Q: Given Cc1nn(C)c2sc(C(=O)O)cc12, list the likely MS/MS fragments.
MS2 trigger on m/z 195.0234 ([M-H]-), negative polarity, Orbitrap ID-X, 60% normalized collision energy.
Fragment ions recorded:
abundant:
94.9830; 136.0094
less abundant:
135.0017; 151.0328; 57.9752
low abundance:
50.0031; 119.0609; 120.9861
